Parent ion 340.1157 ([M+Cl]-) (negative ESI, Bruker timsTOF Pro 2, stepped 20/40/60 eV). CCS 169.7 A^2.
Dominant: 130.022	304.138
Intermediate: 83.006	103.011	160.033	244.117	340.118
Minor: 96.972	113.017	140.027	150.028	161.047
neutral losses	ClH (hydrogen chloride) to 304.138
formula	C12H18F3N5O
smiles	FC(F)(F)C(CNC(=O)C1CCCNC1C)n1cncn1
